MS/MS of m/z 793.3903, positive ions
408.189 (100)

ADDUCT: [2M+Na]+
NEUTRAL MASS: 385.2002
FORMULA: C21H27N3O4
FRAGMENTS: 408.189 C21H27N3NaO4+
RDBE: 10
INSTRUMENT: Bruker timsTOF Pro 2
COLLISION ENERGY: 60 eV
CCS: 272.9
